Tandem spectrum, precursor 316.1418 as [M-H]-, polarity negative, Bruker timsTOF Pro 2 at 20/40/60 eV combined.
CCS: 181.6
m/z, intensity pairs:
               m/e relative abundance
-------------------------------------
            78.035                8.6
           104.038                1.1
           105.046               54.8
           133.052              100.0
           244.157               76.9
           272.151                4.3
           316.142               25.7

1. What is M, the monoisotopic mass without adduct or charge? 317.1488
2. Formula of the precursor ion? C15H18N5O3-
3. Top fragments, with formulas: 272.151 C14H18N5O-; 244.157 C13H18N5-; 133.052 C6H5N4-
4. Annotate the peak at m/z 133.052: C6H5N4-
5. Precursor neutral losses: CO2 (carbon dioxide) to 272.151
6. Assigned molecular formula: C15H19N5O3
7. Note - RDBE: 9
8. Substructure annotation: carboxylic acid, amide, pyridine
9. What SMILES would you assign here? Cn1nnc2c(C(=O)N(CC(=O)O)C3CCCCC3)ccnc21
